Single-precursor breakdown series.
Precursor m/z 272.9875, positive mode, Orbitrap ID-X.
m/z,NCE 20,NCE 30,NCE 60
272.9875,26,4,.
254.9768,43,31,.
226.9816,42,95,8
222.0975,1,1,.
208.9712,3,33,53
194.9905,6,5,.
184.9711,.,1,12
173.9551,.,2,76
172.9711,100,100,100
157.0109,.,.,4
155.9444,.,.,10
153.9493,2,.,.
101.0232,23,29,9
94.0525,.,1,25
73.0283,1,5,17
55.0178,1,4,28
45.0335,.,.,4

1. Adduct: [M+H]+
2. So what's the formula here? C9H9BrN2O3
3. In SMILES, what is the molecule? O=C(O)CCC(=O)Nc1ccc(Br)cn1
4. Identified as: Bikinin
